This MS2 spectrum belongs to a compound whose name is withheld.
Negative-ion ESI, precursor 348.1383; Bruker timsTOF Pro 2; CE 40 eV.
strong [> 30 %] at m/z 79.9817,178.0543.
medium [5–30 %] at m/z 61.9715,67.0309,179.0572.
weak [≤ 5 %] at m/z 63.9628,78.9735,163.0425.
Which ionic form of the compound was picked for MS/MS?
[M-H]-
What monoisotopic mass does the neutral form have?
349.1460
What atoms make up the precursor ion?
C17H22N3O3S-
Q: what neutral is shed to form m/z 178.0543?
C11H10N2
Which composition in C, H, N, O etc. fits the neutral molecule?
C17H23N3O3S
RDBE:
8
Deduced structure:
O=S(=O)(CCC1CCOC1)NCc1ccccc1Cn1cccn1
